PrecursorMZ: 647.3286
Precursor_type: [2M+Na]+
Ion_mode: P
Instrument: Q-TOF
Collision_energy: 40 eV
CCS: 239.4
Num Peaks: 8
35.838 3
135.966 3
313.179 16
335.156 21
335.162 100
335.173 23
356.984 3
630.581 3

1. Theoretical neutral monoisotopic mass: 312.1699
2. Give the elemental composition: C16H20N6O
